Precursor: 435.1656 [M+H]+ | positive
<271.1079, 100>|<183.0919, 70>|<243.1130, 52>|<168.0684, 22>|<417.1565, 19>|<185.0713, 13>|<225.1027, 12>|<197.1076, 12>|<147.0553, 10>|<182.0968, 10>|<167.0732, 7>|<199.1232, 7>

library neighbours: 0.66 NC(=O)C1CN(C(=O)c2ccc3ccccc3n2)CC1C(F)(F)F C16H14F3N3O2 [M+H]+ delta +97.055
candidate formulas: C21H24F2N4O2S (-1.1 ppm), C15H32ClFN4O3S2 (-1.2 ppm), C11H29Cl2N10O2P (-1.5 ppm), C23H22N4O5 (-1.6 ppm), C17H31N4O3PS2 (+1.9 ppm); 105 CHNOPSFCl formulas within 5 ppm
formula: C23H22N4O5
fragments: 417.1565 C23H21N4O4+, 271.1079 C15H15N2O3+, 243.1130 C14H15N2O2+, 183.0919 C12H11N2+, 168.0684 C11H8N2+
neutral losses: H2O (water) to 417.1565
class: Benzodiazines
groups: carboxylic acid, lactam, alcohol, secondary amine, benzene ring, pyrimidine
name: Tryptoquivaline Q
smiles: N1C2N(C(=O)C1(C)C)c1ccccc1C2(O)CC(C(=O)O)n1cnc2ccccc2c1=O
instrument: Orbitrap ID-X, MSn scans merged into one pseudo-MS2
collision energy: stepped or merged NCE 15/20/40/60
